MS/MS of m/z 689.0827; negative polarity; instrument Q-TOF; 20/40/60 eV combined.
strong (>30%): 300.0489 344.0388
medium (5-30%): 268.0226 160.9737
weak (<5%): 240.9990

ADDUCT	[2M-H]-
FORMULA	C12H15N3O5S2
PRECURSOR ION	C24H29N6O10S4-
SMILES	COCCn1cc(NS(=O)(=O)c2cc(C(=O)O)sc2C)cn1
